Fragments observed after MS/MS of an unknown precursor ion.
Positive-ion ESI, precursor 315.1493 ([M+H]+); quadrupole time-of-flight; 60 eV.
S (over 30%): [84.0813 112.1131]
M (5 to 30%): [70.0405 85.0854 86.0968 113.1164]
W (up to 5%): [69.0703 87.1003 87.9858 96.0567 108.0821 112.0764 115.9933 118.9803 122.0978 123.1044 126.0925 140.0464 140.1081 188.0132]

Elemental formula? C13H22N4O3S. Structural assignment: CC(C)n1cnnc1S(=O)(=O)C(C)C(=O)N1CCCCC1.
